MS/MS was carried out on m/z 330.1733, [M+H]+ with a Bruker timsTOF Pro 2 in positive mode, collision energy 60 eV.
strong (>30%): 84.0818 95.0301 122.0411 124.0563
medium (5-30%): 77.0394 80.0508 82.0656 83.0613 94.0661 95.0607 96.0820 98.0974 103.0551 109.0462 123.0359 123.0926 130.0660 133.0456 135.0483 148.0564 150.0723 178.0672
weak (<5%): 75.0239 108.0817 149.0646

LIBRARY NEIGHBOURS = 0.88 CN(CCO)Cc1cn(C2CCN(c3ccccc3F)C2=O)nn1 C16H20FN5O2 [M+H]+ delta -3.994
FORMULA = C17H20FN5O
FRAGMENTS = 178.0672 C10H9FNO+; 150.0723 C9H9FN+; 135.0483 C8H6FN+; 124.0563 C7H7FN+; 122.0411 C7H5FN+; 109.0462 C7H6F+; 95.0301 C6H4F+; 84.0818 C5H10N+
DIAGNOSTIC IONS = 109.0462 = fluorobenzyl
SMILES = O=C1C(n2cc(CN3CCCC3)nn2)CCN1c1ccccc1F
